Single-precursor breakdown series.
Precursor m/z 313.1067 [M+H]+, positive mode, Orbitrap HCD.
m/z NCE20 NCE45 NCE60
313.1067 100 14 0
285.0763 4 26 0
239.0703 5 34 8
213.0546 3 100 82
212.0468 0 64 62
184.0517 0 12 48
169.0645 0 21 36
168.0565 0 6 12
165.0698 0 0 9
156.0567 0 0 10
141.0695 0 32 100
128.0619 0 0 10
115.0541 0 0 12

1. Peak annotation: 285.0763 C16H13O5+, 239.0703 C15H11O3+, 213.0546 C13H9O3+, 212.0468 C13H8O3+, 184.0517 C12H8O2+, 169.0645 C12H9O+, 168.0565 C12H8O+
2. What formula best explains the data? C18H16O5
3. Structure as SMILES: CCOC(=O)C(C)Oc1ccc2c(c1)oc(=O)c1ccccc12
